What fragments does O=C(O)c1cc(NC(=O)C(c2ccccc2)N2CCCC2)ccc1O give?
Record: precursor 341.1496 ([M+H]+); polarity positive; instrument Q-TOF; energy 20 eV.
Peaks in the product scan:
72.082 ... 3
160.113 ... 100
226.087 ... 3
252.066 ... 6
270.077 ... 3
323.140 ... 19
341.150 ... 87
CCS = 187.9
